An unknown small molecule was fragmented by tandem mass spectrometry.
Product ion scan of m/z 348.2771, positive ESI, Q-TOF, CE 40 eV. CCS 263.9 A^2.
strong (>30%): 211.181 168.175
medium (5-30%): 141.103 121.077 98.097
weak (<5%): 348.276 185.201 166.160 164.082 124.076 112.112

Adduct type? [M+H]+
Exact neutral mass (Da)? 347.2685
Fragment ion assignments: 211.181 C12H23N2O+; 168.175 C11H22N+; 141.103 C7H13N2O+; 121.077 C7H9N2+; 98.097 C6H12N+
Give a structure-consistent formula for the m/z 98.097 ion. C6H12N+
Elemental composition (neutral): C19H33N5O
Which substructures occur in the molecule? tertiary amine, urea, piperidine, pyrazole
Annotation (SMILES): C1(NC(=O)NCC2CCN(CCC(C)C)CC2)CCc2cn[nH]c2C1
What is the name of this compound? 1-{[1-(3-methylbutyl)piperidin-4-yl]methyl}-3-(4,5,6,7-tetrahydro-1H-indazol-6-yl)urea
